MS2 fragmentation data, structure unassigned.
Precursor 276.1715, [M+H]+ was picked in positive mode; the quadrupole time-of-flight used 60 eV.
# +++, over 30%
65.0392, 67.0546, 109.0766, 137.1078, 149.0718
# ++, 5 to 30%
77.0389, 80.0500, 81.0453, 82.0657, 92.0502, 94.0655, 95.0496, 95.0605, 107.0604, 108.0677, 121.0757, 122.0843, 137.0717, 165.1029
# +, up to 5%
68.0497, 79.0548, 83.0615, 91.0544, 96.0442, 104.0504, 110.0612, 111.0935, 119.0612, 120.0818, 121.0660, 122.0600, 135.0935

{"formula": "C15H21N3O2", "smiles": "CCc1n[nH]c(=O)c(CNC(=O)C2CC=CC2)c1CC", "name": "N-[(5,6-diethyl-3-oxo-2,3-dihydropyridazin-4-yl)methyl]cyclopent-3-ene-1-carboxamide"}
